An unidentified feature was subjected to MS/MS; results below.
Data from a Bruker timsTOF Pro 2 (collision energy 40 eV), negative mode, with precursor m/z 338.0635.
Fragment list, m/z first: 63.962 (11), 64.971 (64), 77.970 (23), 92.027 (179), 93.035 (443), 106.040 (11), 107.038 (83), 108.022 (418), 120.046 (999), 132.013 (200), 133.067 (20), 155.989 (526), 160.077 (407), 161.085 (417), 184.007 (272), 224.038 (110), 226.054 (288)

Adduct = [M-H]-
Formula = C14H17N3O3S2
Smiles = Cc1nnc(COc2ccc(S(=O)(=O)NCC3CC3)cc2)s1
